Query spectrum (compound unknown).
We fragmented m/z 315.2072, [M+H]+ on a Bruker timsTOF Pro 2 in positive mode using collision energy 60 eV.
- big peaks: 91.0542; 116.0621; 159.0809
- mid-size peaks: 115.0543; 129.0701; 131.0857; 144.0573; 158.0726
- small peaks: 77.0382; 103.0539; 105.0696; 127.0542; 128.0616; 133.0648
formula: C19H26N2O2
smiles: c1c(C)c(C)cc2cc(CN3CCC(CC(=O)NC)CC3)oc12
